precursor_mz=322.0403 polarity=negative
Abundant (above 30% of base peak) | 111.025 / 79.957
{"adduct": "[M+Cl]-", "formula": "C16H14ClNO2", "groups": "amide, methoxy, benzene ring, aryl chloride", "smiles": "COc1cccc(NC(=O)C=Cc2ccc(Cl)cc2)c1", "instrument": "Orbitrap ID-X", "collision_energy": "NCE 60%"}
